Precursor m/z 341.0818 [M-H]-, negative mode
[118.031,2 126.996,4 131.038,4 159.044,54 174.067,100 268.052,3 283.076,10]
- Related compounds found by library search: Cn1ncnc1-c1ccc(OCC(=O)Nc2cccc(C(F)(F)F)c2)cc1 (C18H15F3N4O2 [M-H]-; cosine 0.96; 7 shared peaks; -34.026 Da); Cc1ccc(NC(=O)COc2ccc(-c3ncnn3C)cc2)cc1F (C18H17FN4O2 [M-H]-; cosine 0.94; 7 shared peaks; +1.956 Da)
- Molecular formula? C17H15ClN4O2
- What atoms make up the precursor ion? C17H14ClN4O2-
- Fragmentation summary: 283.076 C15H12ClN4-; 174.067 C9H8N3O-
- What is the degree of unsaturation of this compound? 12
- Assigned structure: Cn1ncnc1-c1ccc(OCC(=O)Nc2cccc(Cl)c2)cc1
- Name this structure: N-(3-chlorophenyl)-2-[4-(1-methyl-1H-1,2,4-triazol-5-yl)phenoxy]acetamide
- MS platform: Bruker timsTOF Pro 2
- Energy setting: 40 eV
- CCS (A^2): 184.0
